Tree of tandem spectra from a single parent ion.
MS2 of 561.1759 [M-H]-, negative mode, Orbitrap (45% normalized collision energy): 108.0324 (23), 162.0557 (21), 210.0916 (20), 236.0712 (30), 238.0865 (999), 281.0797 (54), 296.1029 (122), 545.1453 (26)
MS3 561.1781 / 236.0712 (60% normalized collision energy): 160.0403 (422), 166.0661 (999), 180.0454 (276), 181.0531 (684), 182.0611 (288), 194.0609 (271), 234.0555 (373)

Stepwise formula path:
C32H25N4O6-, minus C17H15N3O4 gives C15H10NO2-
{"formula": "C32H26N4O6", "smiles": "COc1cc2nccc(Oc3ccc(NC(=O)c4cc5c(n(-c6ccccc6)c4=O)CCCC5=O)nc3)c2cc1OC"}
